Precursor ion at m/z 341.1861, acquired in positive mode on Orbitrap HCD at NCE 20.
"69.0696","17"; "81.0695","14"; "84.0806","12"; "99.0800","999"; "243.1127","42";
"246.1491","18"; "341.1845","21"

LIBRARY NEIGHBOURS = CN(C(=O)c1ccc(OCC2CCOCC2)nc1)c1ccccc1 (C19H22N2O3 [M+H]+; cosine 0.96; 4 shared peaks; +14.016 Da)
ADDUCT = [M+H]+
FORMULA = C20H24N2O3
FRAGMENTS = 243.1127 C14H15N2O2+; 99.0800 C6H11O+
SMILES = CCN(C(=O)c1ccnc(OCC2CCOCC2)c1)c1ccccc1
